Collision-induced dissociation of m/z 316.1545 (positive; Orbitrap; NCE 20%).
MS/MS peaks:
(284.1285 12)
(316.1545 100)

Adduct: [M+H]+
Neutral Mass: 315.1471
Precursor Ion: C18H22NO4+
Fragments: 284.1285 C17H18NO3+
Neutral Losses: CH4O (methanol) to 284.1285
Formula: C18H21NO4
Rdbe: 9
Class: Cephalotaxus alkaloids
Np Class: Alkaloids; Tyrosine alkaloids
Groups: alcohol; methoxy; tertiary amine; benzene ring; pyrrolidine
Smiles: COC1=CC23CCCN2CCc2cc4c(cc2C3C1O)OCO4
Name: Cephalotaxine
